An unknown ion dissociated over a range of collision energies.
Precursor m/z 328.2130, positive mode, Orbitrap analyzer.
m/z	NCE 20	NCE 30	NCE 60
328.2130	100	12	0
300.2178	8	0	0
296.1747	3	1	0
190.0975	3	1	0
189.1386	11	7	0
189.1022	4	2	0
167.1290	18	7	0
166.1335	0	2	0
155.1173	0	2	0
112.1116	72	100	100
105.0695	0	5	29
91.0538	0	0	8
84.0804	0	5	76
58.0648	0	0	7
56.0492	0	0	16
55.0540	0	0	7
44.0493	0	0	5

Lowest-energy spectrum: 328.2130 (C18H26N5O+) on top. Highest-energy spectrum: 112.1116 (C7H14N+) on top.
Q: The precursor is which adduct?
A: [M+H]+
Q: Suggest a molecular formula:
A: C18H25N5O
Q: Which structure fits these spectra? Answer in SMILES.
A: CCN1CCCC(NC(=O)c2cn(CCc3ccccc3)nn2)C1
